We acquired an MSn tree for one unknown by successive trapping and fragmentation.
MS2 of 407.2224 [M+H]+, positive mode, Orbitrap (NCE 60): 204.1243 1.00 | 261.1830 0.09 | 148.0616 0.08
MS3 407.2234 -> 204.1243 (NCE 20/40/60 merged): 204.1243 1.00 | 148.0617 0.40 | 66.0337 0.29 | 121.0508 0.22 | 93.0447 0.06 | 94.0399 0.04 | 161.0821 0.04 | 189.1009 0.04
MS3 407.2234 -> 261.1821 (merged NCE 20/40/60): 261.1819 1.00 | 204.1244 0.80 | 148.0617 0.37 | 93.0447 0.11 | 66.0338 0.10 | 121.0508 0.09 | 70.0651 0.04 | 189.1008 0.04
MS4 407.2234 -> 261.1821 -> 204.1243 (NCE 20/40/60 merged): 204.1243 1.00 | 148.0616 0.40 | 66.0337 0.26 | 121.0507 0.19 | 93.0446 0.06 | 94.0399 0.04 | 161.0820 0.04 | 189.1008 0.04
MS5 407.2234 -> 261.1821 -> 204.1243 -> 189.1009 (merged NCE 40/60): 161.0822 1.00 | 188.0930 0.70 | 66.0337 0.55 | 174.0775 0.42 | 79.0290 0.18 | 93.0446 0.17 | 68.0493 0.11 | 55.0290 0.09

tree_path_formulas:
C19H31N6O2S+ -(C9H17NO2S)-> C10H14N5+
C19H31N6O2S+ -(C6H10O2S)-> C13H21N6+ -(C3H7N)-> C10H14N5+ -(CH3)-> C9H11N5+
{"formula": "C19H30N6O2S", "smiles": "CN(C1CN(c2ccc3nnc(C(C)(C)C)n3n2)C1)S(=O)(=O)C1CCCCC1"}
